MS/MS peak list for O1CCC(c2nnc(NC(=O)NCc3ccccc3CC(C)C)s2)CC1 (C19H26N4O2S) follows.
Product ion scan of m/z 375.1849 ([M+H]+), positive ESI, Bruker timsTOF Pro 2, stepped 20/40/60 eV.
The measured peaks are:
75.0019(4)
105.0705(20) <C8H9+>
147.1175(7) <C11H15+>
156.0597(2) <C6H10N3S+>
168.0599(6) <C7H10N3S+>
186.0705(100) <C7H12N3OS+>
212.0497(3)
375.1859(39) <C19H27N4O2S+>
CCS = 195.2
